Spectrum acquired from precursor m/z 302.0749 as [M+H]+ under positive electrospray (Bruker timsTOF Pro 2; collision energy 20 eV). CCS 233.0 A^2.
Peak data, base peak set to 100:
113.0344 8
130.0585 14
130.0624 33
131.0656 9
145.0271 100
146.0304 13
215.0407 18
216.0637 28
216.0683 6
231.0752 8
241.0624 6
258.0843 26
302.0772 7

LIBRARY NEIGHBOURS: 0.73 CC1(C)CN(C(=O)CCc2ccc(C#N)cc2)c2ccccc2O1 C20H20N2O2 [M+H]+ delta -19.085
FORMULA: C12H10F3N3O3
FRAGMENTS: 258.0843 C11H11F3N3O+, 216.0637 C10H9F3NO+, 145.0271 C7H4F3+, 130.0624 C4H8N3O2+, 113.0344 C4H5N2O2+
SMILES: C(=O)(Cc1cc(F)c(F)cc1F)NC(C)c1noc(O)n1
